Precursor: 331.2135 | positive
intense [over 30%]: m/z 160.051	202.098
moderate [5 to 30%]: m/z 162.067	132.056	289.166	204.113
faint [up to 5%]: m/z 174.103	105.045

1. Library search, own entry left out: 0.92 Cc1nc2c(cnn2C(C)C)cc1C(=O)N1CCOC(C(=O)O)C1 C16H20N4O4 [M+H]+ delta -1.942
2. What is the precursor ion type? [M+H]+
3. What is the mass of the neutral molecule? 330.2056
4. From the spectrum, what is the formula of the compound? C18H26N4O2
5. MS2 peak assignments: 289.166 C15H21N4O2+; 202.098 C11H12N3O+; 162.067 C8H8N3O+; 160.051 C8H6N3O+; 132.056 C7H6N3+
6. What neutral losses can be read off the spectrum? C3H6 (propene) to 289.166
7. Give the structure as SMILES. CCN(CC1CCOC1)C(=O)c1cc2cnn(C(C)C)c2nc1C
8. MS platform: Bruker timsTOF Pro 2
9. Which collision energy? 40 eV
10. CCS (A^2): 180.8
